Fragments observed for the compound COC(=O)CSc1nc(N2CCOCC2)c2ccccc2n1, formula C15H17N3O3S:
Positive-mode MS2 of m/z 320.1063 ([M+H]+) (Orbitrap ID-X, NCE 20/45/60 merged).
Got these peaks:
mz:56.0494 int:3 C3H6N+
mz:117.0572 int:5
mz:131.0603 int:3 C8H7N2+
mz:157.0760 int:2
mz:170.0713 int:6 C10H8N3+
mz:175.0325 int:23 C9H7N2S+
mz:214.0976 int:4 C12H12N3O+
mz:232.1081 int:19
mz:260.0852 int:53 C13H14N3OS+
mz:288.0803 int:24 C14H14N3O2S+
mz:320.1060 int:100 C15H18N3O3S+
